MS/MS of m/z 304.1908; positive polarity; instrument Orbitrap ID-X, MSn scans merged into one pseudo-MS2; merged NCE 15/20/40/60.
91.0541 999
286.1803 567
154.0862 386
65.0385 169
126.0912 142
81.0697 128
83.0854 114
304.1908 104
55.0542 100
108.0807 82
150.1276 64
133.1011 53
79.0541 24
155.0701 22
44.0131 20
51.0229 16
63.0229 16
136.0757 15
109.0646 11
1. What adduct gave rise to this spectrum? [M+H]+
2. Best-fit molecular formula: C18H25NO3
3. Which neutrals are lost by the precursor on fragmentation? H2O (water) to 286.1803
4. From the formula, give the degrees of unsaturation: 7
5. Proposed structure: CC(CCc1ccccc1)NC(=O)C1CCCCC1C(=O)O
